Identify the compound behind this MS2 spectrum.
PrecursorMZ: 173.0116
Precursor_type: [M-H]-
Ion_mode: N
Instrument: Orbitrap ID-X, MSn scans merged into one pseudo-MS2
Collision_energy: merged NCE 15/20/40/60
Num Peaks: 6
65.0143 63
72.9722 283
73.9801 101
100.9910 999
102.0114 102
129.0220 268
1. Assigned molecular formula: C6H7ClN2O2
2. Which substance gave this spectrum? 4-Chloro-1-ethyl-1H-pyrazole-5-carboxylic acid
3. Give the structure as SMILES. CCn1ncc(Cl)c1C(=O)O
